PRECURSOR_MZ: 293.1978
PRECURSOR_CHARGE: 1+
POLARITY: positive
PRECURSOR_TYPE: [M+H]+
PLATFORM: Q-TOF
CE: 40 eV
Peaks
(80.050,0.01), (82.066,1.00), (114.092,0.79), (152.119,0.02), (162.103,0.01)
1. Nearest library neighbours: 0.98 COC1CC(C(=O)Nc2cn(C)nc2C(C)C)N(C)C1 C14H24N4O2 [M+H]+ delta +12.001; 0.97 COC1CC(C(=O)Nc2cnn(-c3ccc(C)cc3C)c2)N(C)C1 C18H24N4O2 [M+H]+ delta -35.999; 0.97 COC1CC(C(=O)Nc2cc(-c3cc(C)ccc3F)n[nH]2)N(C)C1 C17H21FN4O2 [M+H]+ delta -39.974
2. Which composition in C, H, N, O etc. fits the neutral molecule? C15H24N4O2
3. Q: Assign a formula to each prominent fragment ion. 114.092 C6H12NO+, 82.066 C5H8N+
4. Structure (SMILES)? COC1CC(C(=O)Nc2cc(C3CCCC3)[nH]n2)N(C)C1
5. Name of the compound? (2S,4S)-N-(5-cyclopentyl-1H-pyrazol-3-yl)-4-methoxy-1-methylpyrrolidine-2-carboxamide
